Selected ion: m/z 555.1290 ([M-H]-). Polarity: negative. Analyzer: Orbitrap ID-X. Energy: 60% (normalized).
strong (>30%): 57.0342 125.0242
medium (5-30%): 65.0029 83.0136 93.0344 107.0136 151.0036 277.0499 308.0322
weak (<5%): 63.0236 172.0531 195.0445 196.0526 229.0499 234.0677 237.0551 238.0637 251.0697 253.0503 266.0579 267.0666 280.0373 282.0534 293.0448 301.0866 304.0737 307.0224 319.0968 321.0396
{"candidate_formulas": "C28H22ClFN8S (+0.4 ppm), C31H24O10 (-1.2 ppm), C16H23ClF6N8O5 (-3.8 ppm), C20H33Cl2F3N2O6S (-4.6 ppm); 365 CHNOPSFCl formulas within 5 ppm", "formula": "C31H24O10", "class": "Flavonoids / Biflavonoids and polyflavonoids", "np_class": "Shikimates and Phenylpropanoids / Flavonoids / Flavanones", "smiles": "COc1ccc(C2Oc3cc(O)cc(O)c3C(=O)C2C2C(=O)c3c(O)cc(O)cc3OC2c2ccc(O)cc2)cc1", "name": "Sikokianin C", "main_family": "Thymelaeaceae"}
